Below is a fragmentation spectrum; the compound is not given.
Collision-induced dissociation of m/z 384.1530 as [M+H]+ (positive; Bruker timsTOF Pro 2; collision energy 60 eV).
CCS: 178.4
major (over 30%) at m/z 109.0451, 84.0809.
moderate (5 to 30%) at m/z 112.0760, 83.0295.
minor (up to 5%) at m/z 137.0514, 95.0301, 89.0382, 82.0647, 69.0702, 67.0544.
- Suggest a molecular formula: C21H19F2N3O2
- Structure, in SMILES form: O=C(Cc1ccccc1F)N1CCCC(c2nc(-c3ccc(F)cc3)no2)C1
